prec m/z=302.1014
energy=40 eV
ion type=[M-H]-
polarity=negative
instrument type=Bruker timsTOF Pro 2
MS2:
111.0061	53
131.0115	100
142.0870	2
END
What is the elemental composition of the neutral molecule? C14H16F3NO3. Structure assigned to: 3,4,5-trifluoro-N-{[3-(2-hydroxyethyl)oxolan-3-yl]methyl}benzamide. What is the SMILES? C(O)CC1(CNC(=O)c2cc(F)c(F)c(F)c2)CCOC1.
